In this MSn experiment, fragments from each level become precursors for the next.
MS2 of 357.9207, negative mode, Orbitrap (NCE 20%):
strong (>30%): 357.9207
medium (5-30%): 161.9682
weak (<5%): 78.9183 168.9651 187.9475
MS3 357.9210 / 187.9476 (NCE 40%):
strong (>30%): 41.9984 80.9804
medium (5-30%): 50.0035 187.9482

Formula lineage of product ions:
C12H9BrNO3S2-, minus C7H7Br gives C5H2NO3S2-
Which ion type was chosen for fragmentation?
[M-H]-
Molecular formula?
C12H10BrNO3S2
Which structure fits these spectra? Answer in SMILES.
O=C(Cc1ccc(Br)cc1)NS(=O)(=O)c1cccs1
